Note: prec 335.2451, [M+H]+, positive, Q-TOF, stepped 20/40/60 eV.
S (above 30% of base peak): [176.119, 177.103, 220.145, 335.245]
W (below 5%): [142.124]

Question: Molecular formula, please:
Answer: C18H30N4O2
Question: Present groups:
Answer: amide; methoxy; tertiary amine; piperidine; pyrazole
Question: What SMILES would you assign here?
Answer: COC1CCN(CCNC(=O)c2cc(C3CCCCC3)n[nH]2)CC1
